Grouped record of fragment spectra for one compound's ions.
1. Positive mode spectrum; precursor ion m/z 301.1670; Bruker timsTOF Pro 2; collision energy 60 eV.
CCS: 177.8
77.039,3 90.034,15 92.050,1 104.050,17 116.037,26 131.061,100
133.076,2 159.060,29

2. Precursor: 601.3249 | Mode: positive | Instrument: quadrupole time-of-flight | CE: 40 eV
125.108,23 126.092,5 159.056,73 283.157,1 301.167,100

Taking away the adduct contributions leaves 300.1597 from 301.1670 as [M+H]+; 300.1588 from 601.3249 as [2M+H]+.
{"formula": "C16H20N4O2", "fragments": "from the [2M+H]+ precursor, 301.167 C16H21N4O2+, 159.056 C9H7N2O+, 126.092 C7H12NO+, 125.108 C7H13N2+", "smiles": "CC(CN1CCCC1=O)NC(=O)c1ccc2c(c1)ncn2C"}
